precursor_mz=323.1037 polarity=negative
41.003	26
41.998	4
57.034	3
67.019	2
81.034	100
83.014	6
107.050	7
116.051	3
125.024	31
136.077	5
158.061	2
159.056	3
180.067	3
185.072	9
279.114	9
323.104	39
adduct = [M-H]-
formula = C18H16N2O4
fragments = 279.114 C17H15N2O2-; 185.072 C11H9N2O-; 125.024 C6H5O3-; 81.034 C5H5O-; 41.003 C2HO-
smiles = Cc1cc(OC2CN(C(=O)c3ccc4[nH]ccc4c3)C2)cc(=O)o1
instrument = Orbitrap ID-X, MSn scans merged into one pseudo-MS2
collision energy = stepped or merged NCE 20/30/40/60
